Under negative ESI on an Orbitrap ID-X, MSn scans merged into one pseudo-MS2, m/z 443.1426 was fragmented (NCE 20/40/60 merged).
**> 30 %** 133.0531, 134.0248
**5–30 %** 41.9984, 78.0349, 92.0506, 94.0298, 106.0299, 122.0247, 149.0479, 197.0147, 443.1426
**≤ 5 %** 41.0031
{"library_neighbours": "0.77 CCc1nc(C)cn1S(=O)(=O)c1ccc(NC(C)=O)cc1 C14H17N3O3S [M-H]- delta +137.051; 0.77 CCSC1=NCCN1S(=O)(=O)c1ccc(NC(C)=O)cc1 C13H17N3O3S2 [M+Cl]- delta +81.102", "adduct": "[M-H]-", "candidate_formulas": "C15H24ClF3N6O4 (-0.2 ppm), C18H28N4O5S2 (-0.5 ppm), C16H30FN2O7PS (+0.8 ppm), C15H21FN8O7 (-4.2 ppm), C13H29ClF4N6S2 (-4.7 ppm); 127 CHNOPSFCl formulas within 5 ppm", "formula": "C18H28N4O5S2", "smiles": "C(C)(=O)Nc1ccc(S(=O)(=O)N2CCN(S(=O)(=O)N3CCCCCC3)CC2)cc1"}
